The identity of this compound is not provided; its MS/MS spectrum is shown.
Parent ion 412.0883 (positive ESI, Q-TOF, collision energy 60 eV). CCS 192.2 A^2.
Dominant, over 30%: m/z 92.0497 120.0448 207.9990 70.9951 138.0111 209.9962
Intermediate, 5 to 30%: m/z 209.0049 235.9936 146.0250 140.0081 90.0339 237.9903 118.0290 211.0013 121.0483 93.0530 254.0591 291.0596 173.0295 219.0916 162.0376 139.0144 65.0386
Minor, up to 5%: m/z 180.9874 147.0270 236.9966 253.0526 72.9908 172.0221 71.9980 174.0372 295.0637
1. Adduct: [M+H]+
2. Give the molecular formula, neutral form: C21H18ClN3O2S
3. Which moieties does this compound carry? amide; benzene ring; thiazole; aryl chloride
4. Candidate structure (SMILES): c1ccc(C(=O)NC2CC2)cc1NC(=O)Cc1csc(-c2ccccc2Cl)n1
